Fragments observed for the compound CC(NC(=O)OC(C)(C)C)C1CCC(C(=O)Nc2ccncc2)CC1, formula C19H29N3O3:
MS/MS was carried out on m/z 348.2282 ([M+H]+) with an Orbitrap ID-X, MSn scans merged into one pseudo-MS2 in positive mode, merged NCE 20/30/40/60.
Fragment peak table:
large, over 30% at m/z 95.060 [C5H7N2+] 292.165 [C15H22N3O3+].
medium, 5 to 30% at m/z 67.054 [C5H7+] 78.034 [C5H4N+] 96.044 [C5H6NO+] 109.101 [C8H13+] 248.176 [C14H22N3O+] 348.228 [C19H30N3O3+].
